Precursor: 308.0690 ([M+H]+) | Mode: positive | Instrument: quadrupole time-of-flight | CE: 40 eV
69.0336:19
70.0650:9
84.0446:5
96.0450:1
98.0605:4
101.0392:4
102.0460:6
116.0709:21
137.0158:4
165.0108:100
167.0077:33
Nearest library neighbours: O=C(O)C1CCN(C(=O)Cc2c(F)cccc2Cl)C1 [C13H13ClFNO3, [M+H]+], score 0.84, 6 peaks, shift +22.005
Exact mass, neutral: 307.0611
What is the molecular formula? C15H14ClNO4
Resolved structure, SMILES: CC1(C(=O)O)CN(C(=O)Cc2coc3cc(Cl)ccc23)C1
